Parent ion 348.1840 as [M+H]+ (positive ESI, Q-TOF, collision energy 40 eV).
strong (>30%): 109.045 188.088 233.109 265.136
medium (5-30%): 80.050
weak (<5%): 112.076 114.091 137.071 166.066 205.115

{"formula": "C17H22FN5O2", "smiles": "COC1CC(c2nncn2C)N(CC(=O)NCc2ccccc2F)C1", "name": "N-[(2-fluorophenyl)methyl]-2-[(2S,4R)-4-methoxy-2-(4-methyl-4H-1,2,4-triazol-3-yl)pyrrolidin-1-yl]acetamide"}
